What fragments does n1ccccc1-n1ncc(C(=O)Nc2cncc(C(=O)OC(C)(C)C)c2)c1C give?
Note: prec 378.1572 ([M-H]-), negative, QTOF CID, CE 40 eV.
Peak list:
# m/z	Rel. Int.	label
64.020	4	C4H2N-
92.039	39	C5H4N2-
93.047	100	C5H5N2-
117.046	8
119.025	10	C6H3N2O-
136.028	47
137.036	42	C6H5N2O2-
158.072	60	C9H8N3-
163.014	3	C7H3N2O3-
170.073	4	C10H8N3-
184.052	12	C10H6N3O-
193.098	23	C10H13N2O2-
322.094	3	C16H12N5O3-
Ion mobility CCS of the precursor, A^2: 204.4
